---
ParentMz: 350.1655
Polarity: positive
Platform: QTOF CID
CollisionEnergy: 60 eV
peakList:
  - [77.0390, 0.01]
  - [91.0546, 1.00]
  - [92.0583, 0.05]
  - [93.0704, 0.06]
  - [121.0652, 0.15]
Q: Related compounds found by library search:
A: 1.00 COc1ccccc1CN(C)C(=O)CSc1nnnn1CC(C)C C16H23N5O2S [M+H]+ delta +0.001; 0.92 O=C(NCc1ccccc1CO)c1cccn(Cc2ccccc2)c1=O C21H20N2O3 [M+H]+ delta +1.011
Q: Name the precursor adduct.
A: [M+H]+
Q: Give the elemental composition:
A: C16H23N5O2S
Q: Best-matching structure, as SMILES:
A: COc1ccccc1CN(C)C(=O)CSc1nnnn1C(C)(C)C
